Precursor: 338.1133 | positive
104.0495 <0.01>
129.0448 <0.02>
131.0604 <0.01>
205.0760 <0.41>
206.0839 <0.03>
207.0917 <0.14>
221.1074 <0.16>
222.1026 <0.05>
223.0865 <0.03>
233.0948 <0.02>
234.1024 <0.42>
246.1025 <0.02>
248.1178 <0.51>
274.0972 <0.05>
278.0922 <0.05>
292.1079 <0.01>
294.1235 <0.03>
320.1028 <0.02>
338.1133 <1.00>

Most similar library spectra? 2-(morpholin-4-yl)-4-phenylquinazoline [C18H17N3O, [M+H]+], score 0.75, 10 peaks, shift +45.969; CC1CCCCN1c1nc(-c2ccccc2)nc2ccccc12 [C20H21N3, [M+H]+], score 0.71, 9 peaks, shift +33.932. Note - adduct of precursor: [M+H]+. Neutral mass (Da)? 337.1063. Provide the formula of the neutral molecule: C18H15N3O4. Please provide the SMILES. O=C(O)CC(Nc1nc(-c2ccccc2)nc2ccccc12)C(=O)O. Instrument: Orbitrap ID-X. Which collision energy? NCE 20/45/60 merged.
